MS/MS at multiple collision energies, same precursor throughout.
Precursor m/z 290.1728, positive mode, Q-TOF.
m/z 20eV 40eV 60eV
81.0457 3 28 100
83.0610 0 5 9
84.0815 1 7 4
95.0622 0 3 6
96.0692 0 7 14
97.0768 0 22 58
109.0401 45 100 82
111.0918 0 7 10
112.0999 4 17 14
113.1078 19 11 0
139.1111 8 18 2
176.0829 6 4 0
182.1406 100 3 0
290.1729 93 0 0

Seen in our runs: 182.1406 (C8H16N5+) tops the low-energy scan, 81.0457 (C4H5N2+) tops the high-energy scan.
1. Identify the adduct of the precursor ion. [M+H]+
2. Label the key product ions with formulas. 182.1406 C8H16N5+; 113.1078 C6H13N2+; 112.0999 C6H12N2+; 109.0401 C5H5N2O+; 97.0768 C5H9N2+; 96.0692 C5H8N2+; 81.0457 C4H5N2+
3. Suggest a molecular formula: C13H19N7O
4. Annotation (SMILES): CN(C)C1CN(C(=O)Cc2ncc[nH]2)CC1n1ccnn1
